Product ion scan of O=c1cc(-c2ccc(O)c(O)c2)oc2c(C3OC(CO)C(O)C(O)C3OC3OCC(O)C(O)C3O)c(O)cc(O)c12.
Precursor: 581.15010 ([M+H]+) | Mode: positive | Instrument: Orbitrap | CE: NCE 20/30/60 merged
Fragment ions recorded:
• 147.04413|49 C9H7O2+
• 153.01839|40 C7H5O4+
• 273.07621|70 C15H13O5+
• 299.05557|65 C16H11O6+
• 300.06335|38 C16H12O6+
• 313.07105|16 C17H13O6+
• 329.06581|100 C17H13O7+
• 339.08658|18
• 413.08717|21 C21H17O9+
• 431.09760|44 C21H19O10+
• 449.10815|63 C21H21O11+
• 581.15056|50 C26H29O15+
